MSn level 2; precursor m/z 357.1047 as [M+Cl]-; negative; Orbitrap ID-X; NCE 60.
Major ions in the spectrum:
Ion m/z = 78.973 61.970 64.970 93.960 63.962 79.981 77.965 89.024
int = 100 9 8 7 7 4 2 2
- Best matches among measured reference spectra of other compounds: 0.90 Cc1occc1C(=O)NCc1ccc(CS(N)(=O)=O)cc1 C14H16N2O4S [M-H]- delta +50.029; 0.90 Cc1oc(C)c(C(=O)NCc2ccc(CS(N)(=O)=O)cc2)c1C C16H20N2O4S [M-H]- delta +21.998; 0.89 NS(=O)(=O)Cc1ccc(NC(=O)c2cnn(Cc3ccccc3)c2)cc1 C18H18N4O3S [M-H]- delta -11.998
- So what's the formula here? C16H22N2O3S
- Putative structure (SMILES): O=C(NC1CC12CCCCC2)c1cccc(CS(N)(=O)=O)c1
